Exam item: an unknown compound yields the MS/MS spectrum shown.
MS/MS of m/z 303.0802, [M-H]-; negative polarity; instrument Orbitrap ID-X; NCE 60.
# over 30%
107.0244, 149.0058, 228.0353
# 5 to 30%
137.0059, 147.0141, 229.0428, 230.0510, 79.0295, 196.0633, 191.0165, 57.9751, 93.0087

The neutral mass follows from [M-H]- as 303.0802 + 1.0073 = 304.0875 Da.
Only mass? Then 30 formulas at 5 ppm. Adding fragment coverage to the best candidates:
C10H17ClN6OS +0.6 ppm, 100%
C9H17N6O2PS +1.1 ppm, 100%
C15H16N2O3S -2.3 ppm, 100%
C8H13FN8O2S +2.8 ppm, 100%
Candidate C15H16N2O3S preferred (-2.3 ppm, RDBE 9); candidates such as C10H17ClN6OS achieve the same coverage only with more heteroatom kinds.
Explaining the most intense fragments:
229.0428 C12H9N2OS-, loss of C3H6O2
228.0353 C12H8N2OS-, loss of C3H7O2
149.0058 C8H5OS-, loss of C7H10N2O2
137.0059 C7H5OS-, loss of C8H10N2O2
107.0244 C5H3N2O-, loss of C10H12O2S
Likely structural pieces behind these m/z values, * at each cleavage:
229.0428 *C(Sc1nc(=O)cc(C)[nH]1)c1ccccc1
149.0058 *SC(C(*)=O)c1ccccc1
107.0244 *c1nc(=O)cc(C)[nH]1
The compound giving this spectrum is ETHYL 2-[(4-HYDROXY-6-METHYLPYRIMIDIN-2-YL)SULFANYL]-2-PHENYLACETATE, C15H16N2O3S, SMILES CCOC(=O)C(Sc1nc(=O)cc(C)[nH]1)c1ccccc1.
Some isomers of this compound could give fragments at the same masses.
